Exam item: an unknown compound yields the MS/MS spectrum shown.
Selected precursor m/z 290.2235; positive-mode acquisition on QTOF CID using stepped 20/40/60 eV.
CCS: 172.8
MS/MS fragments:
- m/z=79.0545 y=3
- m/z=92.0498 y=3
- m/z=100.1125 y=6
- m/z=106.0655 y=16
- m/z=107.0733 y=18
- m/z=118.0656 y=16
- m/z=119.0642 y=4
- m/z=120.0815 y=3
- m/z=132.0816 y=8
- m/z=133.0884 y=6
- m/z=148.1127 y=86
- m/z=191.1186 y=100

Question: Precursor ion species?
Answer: [M+H]+
Question: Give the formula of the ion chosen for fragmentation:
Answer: C17H28N3O+
Question: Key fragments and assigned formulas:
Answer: 191.1186 C11H15N2O+; 148.1127 C10H14N+; 107.0733 C7H9N+
Question: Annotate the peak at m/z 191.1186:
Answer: C11H15N2O+
Question: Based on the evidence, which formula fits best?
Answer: C17H27N3O
Question: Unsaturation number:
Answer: 6
Question: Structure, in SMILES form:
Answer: CCC1(C)CN(C(=O)NC(c2ncccc2C)C(C)C)C1
